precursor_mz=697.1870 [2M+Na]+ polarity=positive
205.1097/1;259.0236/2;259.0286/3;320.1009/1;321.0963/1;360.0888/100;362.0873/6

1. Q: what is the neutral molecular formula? C16H17ClFN3O2
2. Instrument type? Bruker timsTOF Pro 2
3. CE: 60 eV
4. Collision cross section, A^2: 247.7
